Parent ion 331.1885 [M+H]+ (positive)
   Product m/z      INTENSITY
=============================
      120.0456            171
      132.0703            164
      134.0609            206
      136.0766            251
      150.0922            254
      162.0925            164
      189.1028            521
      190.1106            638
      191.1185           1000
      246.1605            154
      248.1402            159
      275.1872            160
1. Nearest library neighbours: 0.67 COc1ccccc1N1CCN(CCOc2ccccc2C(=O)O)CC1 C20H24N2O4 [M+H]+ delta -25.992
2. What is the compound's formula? C16H22N6O2
3. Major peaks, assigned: 191.1185 C11H15N2O+, 190.1106 C9H12N5+, 189.1028 C11H13N2O+, 150.0922 C9H12NO+, 136.0766 C8H10NO+, 134.0609 C8H8NO+, 132.0703 C8H8N2+, 120.0456 C7H6NO+
4. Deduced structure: CCc1nnnn1CC(=O)N1CCN(c2ccccc2OC)CC1
5. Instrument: Bruker timsTOF Pro 2
6. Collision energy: stepped 20/40/60 eV
7. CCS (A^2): 176.0
